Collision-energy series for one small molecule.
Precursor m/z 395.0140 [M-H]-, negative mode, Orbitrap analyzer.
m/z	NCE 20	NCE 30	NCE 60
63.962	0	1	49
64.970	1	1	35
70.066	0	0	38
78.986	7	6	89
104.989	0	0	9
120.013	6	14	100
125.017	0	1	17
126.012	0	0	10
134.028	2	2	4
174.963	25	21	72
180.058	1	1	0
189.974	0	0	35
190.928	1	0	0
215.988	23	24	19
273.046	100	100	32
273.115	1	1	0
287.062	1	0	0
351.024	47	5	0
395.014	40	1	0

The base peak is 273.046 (C11H14ClN2O2S-) when the collision energy is low and 120.013 (C3H6NO2S-) when it is high.
Q: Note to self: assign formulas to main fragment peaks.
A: 351.024 C12H16ClN2O4S2-; 273.046 C11H14ClN2O2S-; 215.988 C8H7ClNO2S-; 189.974 C6H5ClNO2S-; 174.963 C6H4ClO2S-; 120.013 C3H6NO2S-; 78.986 CH3O2S-; 70.066 C4H8N-
Q: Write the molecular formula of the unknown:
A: C13H17ClN2O6S2
Q: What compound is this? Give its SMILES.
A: CS(=O)(=O)N1CCCN(S(=O)(=O)c2cc(Cl)cc(C(=O)O)c2)CC1
